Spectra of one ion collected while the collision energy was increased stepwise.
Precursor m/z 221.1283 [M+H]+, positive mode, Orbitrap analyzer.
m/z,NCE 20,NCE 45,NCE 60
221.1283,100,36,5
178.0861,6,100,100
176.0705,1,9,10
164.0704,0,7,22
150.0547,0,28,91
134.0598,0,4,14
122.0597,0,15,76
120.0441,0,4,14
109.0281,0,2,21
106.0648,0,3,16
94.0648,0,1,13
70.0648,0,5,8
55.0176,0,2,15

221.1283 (C12H17N2O2+) rules the low-energy spectrum, and 178.0861 (C10H12NO2+) rules the high-energy one.
1. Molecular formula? C12H16N2O2
2. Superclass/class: Diazinanes / Piperazines
3. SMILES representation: c1cc2c(c(N3CCNCC3)c1)OCCO2
4. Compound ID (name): Eltoprazine
